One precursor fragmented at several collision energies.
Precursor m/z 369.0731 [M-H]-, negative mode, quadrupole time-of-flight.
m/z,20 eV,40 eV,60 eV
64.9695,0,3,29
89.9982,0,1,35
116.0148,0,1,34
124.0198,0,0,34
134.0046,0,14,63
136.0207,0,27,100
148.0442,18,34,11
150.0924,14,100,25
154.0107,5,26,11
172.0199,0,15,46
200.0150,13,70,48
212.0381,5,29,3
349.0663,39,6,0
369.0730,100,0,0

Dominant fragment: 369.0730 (C16H15F2N2O4S-) at low energy, 136.0207 (C7H3FNO-) at high energy.
FRAGMENTS: 349.0663 C16H14FN2O4S-, 212.0381 C9H10NO3S-, 200.0150 C11H3FNO2-, 172.0199 C10H3FNO-, 154.0107 C7H2F2NO-, 148.0442 C5H10NO2S-, 136.0207 C7H3FNO-, 134.0046 C7HFNO-
FORMULA: C16H16F2N2O4S
SMILES: O=C(Nc1ccc(F)cc1F)c1ccc(S(=O)(=O)N2CCCCC2)o1
